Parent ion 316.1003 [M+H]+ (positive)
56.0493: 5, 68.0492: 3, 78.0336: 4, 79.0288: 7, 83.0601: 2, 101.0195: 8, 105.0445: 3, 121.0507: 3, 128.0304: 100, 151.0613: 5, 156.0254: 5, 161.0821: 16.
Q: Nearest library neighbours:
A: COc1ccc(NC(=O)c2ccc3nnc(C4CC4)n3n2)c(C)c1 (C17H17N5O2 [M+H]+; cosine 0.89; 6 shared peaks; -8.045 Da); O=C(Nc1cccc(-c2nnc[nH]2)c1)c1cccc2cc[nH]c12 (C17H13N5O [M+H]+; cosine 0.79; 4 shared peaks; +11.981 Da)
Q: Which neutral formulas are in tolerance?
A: C15H11F2N5O (-0.5 ppm), C10H23ClN3O2PS (-2.2 ppm), C14H18FNO4S (-3.3 ppm), C14H15F2NO5 (+3.8 ppm); 25 CHNOPSFCl formulas within 5 ppm
Q: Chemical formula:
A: C15H11F2N5O
Q: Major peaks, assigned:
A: 161.0821 C8H9N4+, 156.0254 C7H4F2NO+, 128.0304 C6H4F2N+
Q: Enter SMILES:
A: O=C(Nc1ccc(F)c(F)c1)c1ccc2nnc(C3CC3)n2n1
Q: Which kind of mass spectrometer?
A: Orbitrap ID-X
Q: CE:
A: NCE 60%
